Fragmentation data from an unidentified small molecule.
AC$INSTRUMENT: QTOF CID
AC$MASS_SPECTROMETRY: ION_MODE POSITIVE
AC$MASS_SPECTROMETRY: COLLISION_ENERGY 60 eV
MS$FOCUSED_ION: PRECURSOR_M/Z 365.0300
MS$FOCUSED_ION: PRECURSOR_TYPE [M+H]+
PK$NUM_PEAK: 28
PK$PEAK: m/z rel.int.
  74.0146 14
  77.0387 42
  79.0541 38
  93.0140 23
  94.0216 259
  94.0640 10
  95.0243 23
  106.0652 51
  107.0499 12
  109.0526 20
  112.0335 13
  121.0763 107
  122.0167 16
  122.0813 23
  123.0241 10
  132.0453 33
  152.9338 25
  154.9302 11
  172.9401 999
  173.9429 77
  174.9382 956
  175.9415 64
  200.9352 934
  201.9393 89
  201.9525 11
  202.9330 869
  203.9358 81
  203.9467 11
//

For [M+H]+ the neutral molecule weighs 365.0300 - 1.0073 = 364.0227.
Allowing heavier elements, C16H14BrFN2O2 fits at +1.3 ppm (RDBE 10).
Product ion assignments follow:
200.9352 C7H3BrFO+, loss of C9H12N2O
172.9401 C6H3BrF+, loss of C10H12N2O2
121.0763 C7H9N2+, loss of C9H6BrFO2
106.0652 C7H8N+, loss of C9H7BrFNO2
94.0216 C6H3F+, loss of C10H12BrN2O2
77.0387 C6H5+, loss of C10H10BrFN2O2; phenyl
Give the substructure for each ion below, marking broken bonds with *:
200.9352 *C(=O)c1ccc(F)cc1Br
172.9401 *c1ccc(F)cc1Br
121.0763 *Nc1ccc(N*)c(C)c1
94.0216 *c1ccc(F)cc1*
What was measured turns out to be CC(=O)Nc1ccc(NC(=O)c2ccc(F)cc2Br)cc1C, i.e. C16H14BrFN2O2.
